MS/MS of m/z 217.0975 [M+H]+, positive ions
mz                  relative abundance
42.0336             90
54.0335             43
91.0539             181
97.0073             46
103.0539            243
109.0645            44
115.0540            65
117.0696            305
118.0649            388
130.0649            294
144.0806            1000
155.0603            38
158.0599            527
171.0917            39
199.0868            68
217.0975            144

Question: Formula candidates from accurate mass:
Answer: C12H12N2O2 (+1.6 ppm), C7H15F3N2S (-2.7 ppm), C9H13FN2O3 (-3.7 ppm), C9H16ClF3 (+4.4 ppm)
Question: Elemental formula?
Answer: C12H12N2O2
Question: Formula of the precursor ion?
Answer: C12H13N2O2+
Question: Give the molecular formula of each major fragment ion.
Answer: 199.0868 C12H11N2O+; 171.0917 C11H11N2+; 155.0603 C10H7N2+; 91.0539 C7H7+
Question: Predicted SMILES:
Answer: Cc1cccc(-c2nc(C(=O)O)c(C)[nH]2)c1
Question: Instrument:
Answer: Orbitrap ID-X
Question: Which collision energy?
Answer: NCE 60%
